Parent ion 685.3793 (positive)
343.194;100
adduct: [2M+H]+
formula: C19H23FN4O
instrument: Bruker timsTOF Pro 2
collision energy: 20 eV
ccs: 252.1
